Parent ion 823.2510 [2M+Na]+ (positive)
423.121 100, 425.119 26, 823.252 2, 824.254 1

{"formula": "C20H21ClN4O3", "precursor_ion": "C40H42Cl2N8NaO6+", "instrument": "Bruker timsTOF Pro 2", "collision_energy": "20/40/60 eV combined", "ccs": "282.5"}
